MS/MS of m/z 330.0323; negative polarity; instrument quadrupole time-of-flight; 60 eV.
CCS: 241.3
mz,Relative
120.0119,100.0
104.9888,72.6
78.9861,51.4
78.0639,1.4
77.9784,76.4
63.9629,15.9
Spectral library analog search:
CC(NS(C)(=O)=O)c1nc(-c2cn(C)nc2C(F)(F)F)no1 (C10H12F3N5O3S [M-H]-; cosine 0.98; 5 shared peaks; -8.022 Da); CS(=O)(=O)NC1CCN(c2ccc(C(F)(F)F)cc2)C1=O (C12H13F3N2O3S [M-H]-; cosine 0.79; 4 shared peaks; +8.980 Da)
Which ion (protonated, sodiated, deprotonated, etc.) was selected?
[M-H]-
What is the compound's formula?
C12H14ClN3O4S
Which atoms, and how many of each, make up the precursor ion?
C12H13ClN3O4S-
Present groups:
methoxy; sulfonamide; benzene ring; aryl chloride
Predicted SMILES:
COc1c(Cl)cccc1-c1noc(C(C)NS(C)(=O)=O)n1
